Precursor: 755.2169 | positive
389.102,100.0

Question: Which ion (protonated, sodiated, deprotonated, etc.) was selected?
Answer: [2M+Na]+
Question: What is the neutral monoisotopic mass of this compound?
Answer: 366.1128
Question: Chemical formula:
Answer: C19H15FN4O3
Question: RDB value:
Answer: 14
Question: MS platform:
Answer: Bruker timsTOF Pro 2
Question: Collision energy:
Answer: 40 eV
Question: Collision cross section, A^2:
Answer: 273.4
